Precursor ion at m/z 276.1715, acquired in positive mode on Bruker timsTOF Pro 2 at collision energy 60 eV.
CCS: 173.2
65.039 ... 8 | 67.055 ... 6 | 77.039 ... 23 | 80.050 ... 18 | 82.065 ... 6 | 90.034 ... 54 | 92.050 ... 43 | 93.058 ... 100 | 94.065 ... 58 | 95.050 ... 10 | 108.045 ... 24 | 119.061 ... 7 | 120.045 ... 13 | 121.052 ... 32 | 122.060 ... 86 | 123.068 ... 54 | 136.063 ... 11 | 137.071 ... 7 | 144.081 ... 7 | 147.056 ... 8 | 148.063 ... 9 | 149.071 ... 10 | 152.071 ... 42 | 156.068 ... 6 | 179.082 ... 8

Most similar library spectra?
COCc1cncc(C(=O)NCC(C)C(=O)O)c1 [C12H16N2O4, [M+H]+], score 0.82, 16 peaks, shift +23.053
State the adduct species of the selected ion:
[M+H]+
Which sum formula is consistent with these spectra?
C15H21N3O2
Inferred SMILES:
COCc1cncc(C(=O)N2CC(N)C3(CCC3)C2)c1
